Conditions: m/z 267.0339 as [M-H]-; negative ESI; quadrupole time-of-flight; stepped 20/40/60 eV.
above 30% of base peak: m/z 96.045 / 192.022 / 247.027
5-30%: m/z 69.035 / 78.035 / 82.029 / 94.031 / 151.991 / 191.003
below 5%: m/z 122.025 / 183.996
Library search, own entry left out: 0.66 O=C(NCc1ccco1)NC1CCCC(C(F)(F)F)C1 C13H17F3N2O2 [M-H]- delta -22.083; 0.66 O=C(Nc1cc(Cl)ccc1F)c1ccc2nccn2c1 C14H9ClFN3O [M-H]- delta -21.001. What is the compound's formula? C12H10ClFN2O2. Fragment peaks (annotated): 247.027 C12H8ClN2O2-; 151.991 C7H3ClNO-; 96.045 C5H6NO-. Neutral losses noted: FH (hydrogen fluoride) to 247.027. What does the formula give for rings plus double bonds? 8. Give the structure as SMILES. Clc1ccc(NC(=O)Cc2cc(C)on2)c(F)c1.
